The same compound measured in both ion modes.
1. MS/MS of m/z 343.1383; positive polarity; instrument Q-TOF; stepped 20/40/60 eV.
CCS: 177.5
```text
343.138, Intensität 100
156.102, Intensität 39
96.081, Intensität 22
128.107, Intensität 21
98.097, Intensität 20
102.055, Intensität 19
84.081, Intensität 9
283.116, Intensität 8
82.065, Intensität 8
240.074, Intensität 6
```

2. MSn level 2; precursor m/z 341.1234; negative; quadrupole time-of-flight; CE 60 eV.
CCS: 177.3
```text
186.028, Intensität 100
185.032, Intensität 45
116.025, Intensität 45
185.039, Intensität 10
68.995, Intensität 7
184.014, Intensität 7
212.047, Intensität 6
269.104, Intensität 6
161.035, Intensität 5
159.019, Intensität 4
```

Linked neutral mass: 342.1310 from 343.1383 as [M+H]+; 342.1307 from 341.1234 as [M-H]-
{"formula": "C15H17F3N4O2", "fragments": "from the [M+H]+ precursor, 156.102 C8H14NO2+, 128.107 C7H14NO+, 102.055 C4H8NO2+, 98.097 C6H12N+, 96.081 C6H10N+", "smiles": "COCC(=O)N1CCC(Nc2nc(C(F)(F)F)ccc2C#N)CC1"}
